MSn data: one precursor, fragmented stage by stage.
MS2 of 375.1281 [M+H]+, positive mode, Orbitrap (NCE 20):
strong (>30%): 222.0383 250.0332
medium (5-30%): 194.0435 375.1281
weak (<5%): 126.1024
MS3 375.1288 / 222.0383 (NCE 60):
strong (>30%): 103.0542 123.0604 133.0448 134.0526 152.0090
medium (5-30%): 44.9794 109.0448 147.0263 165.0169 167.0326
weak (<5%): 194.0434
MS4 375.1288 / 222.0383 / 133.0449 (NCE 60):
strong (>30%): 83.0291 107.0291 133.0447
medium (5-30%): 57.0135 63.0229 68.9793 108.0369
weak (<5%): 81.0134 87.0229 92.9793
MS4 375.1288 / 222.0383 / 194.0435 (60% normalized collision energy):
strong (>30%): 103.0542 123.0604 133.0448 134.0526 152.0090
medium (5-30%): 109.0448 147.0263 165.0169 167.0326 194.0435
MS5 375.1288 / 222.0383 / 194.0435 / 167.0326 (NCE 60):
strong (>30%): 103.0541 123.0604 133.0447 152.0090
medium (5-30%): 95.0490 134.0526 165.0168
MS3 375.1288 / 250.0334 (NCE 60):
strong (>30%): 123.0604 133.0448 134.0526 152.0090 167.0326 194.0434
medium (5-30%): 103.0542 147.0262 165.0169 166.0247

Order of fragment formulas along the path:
C18H20FN4O2S+, minus C7H11N3O gives C11H9FNOS+, minus CO gives C10H9FNS+, minus CHN gives C9H8FS+
C18H20FN4O2S+, minus C6H11N3 gives C12H9FNO2S+
Question: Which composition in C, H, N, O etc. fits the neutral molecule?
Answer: C18H19FN4O2S
Question: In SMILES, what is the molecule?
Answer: CCc1nn(C)cc1NC(=O)Cn1c(-c2ccc(F)cc2)c(C)sc1=O
